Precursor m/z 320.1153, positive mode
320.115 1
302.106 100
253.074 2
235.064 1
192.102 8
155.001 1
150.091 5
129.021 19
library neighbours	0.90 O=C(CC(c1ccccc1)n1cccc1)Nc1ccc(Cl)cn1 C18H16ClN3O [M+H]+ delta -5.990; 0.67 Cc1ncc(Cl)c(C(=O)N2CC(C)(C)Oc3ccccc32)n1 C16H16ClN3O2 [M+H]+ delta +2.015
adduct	[M+H]+
neutral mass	319.1088
formula	C16H18ClN3O2
fragments	302.106 C16H17ClN3O+, 192.102 C11H14NO2+, 150.091 C9H12NO+, 129.021 C5H6ClN2+
smiles	C1CC(CC(=O)Nc2ccc(Cl)cn2)(n2cccc2)CCO1
instrument	Orbitrap ID-X
collision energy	20% (normalized)
